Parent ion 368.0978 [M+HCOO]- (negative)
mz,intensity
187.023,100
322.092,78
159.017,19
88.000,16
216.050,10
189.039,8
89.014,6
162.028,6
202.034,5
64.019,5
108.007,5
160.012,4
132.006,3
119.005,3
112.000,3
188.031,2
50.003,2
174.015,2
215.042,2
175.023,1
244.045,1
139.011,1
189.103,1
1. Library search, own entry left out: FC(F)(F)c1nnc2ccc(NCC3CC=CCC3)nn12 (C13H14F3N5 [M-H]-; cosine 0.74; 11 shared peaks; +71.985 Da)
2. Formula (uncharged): C14H12F3N5O
3. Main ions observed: 322.092 C14H11F3N5O-, 216.050 C7H5F3N5-, 202.034 C6H3F3N5-, 189.039 C6H4F3N4-, 187.023 C6H2F3N4-
4. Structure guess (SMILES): OC(CNc1ccc2nnc(C(F)(F)F)n2n1)c1ccccc1
5. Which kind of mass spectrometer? Orbitrap ID-X, MSn scans merged into one pseudo-MS2
6. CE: NCE 15/20/40/60 merged
